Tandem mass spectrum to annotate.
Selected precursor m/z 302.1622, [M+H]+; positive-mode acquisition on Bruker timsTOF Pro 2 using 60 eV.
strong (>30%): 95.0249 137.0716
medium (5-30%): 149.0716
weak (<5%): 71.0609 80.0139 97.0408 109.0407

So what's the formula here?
C15H19N5O2
Connectivity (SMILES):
O=C(NCc1cc2n(n1)CCCO2)c1cnn(C2CCC2)c1
Can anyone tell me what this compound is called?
1-cyclobutyl-N-({5H,6H,7H-pyrazolo[3,2-b][1,3]oxazin-2-yl}methyl)-1H-pyrazole-4-carboxamide
